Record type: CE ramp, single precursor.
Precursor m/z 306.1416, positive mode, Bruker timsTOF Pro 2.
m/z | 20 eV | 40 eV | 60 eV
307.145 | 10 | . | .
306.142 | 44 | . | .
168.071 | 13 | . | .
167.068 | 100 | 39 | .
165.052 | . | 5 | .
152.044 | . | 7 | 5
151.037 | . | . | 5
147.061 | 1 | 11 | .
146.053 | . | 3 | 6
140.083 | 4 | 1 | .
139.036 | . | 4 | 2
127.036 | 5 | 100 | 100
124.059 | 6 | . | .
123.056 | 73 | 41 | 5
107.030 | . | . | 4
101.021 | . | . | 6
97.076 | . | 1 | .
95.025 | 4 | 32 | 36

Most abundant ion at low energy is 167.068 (C10H9F2+); at high energy it is 127.036 (C7H5F2+).
1. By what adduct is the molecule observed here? [M+H]+
2. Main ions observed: 167.068 C10H9F2+; 127.036 C7H5F2+; 123.056 C6H7N2O+; 95.025 C4H3N2O+
3. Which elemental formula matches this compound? C16H17F2N3O
4. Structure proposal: CCn1cc(C(=O)NC(c2cc(F)ccc2F)C2CC2)cn1
